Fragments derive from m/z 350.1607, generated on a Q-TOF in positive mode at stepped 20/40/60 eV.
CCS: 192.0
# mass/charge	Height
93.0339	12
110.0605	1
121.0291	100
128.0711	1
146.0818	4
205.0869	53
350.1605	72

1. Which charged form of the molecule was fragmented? [M+H]+
2. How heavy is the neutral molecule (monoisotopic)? 349.1525
3. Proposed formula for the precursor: C18H24NO6+
4. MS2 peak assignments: 205.0869 C12H13O3+, 146.0818 C6H12NO3+, 121.0291 C7H5O2+, 93.0339 C6H5O+
5. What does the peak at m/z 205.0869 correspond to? C12H13O3+
6. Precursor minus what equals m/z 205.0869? C6H11NO3
7. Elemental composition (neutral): C18H23NO6
8. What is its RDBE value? 8
9. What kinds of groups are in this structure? carboxylic acid; amide; alcohol; benzene ring; piperidine
10. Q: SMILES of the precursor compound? O=C(c1ccc(OC2CCOCC2)cc1)N1CCC(O)(C(=O)O)CC1
